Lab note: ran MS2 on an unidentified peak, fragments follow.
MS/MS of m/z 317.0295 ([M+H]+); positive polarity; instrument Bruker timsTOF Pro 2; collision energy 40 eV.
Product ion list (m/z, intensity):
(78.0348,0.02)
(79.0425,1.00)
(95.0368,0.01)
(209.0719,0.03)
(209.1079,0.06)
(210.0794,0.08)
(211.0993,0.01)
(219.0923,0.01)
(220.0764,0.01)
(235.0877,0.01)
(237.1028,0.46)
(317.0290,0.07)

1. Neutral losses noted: BrH (hydrogen bromide) to 237.1028
2. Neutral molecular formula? C15H13BrN2O
3. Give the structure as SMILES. O=C(Nc1cc2c(cc1Br)CCC2)c1cccnc1
